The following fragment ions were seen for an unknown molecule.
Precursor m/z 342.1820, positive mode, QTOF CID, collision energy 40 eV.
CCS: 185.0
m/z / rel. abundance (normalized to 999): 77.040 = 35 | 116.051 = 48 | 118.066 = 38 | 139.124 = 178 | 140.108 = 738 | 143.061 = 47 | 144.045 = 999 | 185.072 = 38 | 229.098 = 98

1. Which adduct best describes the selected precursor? [M+H]+
2. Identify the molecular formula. C19H23N3O3
3. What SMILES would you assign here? Cc1onc(-c2ccccc2)c1C(=O)NCCN1CCCCCC1=O
4. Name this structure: 5-methyl-N-[2-(2-oxoazepan-1-yl)ethyl]-3-phenyl-1,2-oxazole-4-carboxamide
